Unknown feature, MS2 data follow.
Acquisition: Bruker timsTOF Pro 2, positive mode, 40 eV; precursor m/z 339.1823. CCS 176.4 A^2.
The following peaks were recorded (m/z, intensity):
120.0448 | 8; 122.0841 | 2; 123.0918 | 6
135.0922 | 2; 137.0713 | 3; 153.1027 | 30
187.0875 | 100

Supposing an [M+H]+ ion, M works out to 339.1823 - 1.0073 = 338.1750 Da.
Exam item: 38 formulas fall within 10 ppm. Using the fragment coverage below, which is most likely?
C16H23FN4O3 -1.2 ppm, 100%
C19H22N4O2 +2.2 ppm, 100%
C17H27N2O3P -2.7 ppm, 100%
C12H19FN10O +6.8 ppm, 100%
Result: C19H22N4O2 (+2.2 ppm, RDBE 11). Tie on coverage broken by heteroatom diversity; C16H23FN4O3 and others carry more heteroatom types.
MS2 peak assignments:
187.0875 C11H11N2O+, loss of C8H12N2O
153.1027 C8H13N2O+, loss of C11H10N2O
137.0713 C7H9N2O+, loss of C12H14N2O
123.0918 C7H11N2+, loss of C12H12N2O2
120.0448 C7H6NO+, loss of C12H17N3O
Annotated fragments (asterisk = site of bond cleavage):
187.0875 *CNc1ccc2oc(C3CC3)nc2c1
153.1027 *C1CCOC1c1ccnn1C
120.0448 *c1ccc2oc(*)nc2c1
The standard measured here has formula C19H22N4O2 and structure Cn1nccc1C1OCCC1CNc1ccc2oc(C3CC3)nc2c1.
